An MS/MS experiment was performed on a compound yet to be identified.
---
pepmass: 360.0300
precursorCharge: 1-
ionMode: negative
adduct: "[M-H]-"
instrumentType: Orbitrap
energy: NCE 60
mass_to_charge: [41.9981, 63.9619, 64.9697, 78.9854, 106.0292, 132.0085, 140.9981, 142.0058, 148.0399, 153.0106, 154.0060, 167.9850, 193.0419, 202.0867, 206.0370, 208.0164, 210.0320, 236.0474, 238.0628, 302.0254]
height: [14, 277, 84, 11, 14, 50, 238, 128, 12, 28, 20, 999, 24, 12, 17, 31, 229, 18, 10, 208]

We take [M-H]-, so the intact neutral weighs 360.0300 + 1.0073 = 361.0373 Da.
73 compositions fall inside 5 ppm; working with C14H16ClNO6S (-3.9 ppm; RDBE 7).
Which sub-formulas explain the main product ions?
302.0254 C12H13ClNO4S-, loss of C2H2O2
210.0320 C10H9ClNO2-, loss of C4H6O4S
208.0164 C10H7ClNO2-, loss of C4H8O4S
167.9850 C7H3ClNO2-, loss of C7H12O4S
142.0058 C6H5ClNO-, loss of C8H10O5S
132.0085 C7H2NO2-, loss of C7H13ClO4S
64.9697 HO2S-, loss of C14H14ClNO4
63.9619 O2S-, loss of C14H15ClNO4
Which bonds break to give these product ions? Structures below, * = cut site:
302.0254 *Oc1ccc(NC(=O)CC2CCS(=O)(=O)C2)cc1Cl
167.9850 *Oc1ccc(NC(*)=O)cc1Cl
142.0058 *Nc1ccc(O*)c(Cl)c1
We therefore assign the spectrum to C1(CC(=O)Nc2ccc(OCC(=O)O)c(Cl)c2)CCS(=O)(=O)C1, a compound of formula C14H16ClNO6S.
